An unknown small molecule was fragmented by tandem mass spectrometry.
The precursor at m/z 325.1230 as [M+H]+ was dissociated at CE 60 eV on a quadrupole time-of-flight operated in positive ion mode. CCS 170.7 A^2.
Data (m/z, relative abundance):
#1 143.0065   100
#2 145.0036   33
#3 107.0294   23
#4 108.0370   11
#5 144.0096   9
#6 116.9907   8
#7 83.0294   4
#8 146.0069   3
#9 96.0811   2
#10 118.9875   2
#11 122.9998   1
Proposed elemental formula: C15H18ClFN4O
Candidate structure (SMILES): OC1(Cn2ccnn2)CCCN(Cc2ccc(Cl)c(F)c2)C1
